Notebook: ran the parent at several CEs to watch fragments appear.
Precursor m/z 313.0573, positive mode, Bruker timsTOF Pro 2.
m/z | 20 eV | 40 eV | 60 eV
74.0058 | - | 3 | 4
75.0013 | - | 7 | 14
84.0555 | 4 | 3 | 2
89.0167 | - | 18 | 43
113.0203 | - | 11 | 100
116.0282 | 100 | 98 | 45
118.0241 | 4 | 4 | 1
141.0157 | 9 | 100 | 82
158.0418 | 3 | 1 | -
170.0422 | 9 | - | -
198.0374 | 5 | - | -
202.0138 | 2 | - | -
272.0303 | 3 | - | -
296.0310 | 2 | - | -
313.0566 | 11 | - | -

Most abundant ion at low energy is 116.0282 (C3H6N3S+); at high energy it is 113.0203 (C6H3F2+).
adduct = [M+H]+
fragments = 141.0157 C7H3F2O+; 116.0282 C3H6N3S+; 113.0203 C6H3F2+
formula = C12H10F2N4O2S
smiles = Cc1nsc(NC(=O)CNC(=O)c2cc(F)cc(F)c2)n1
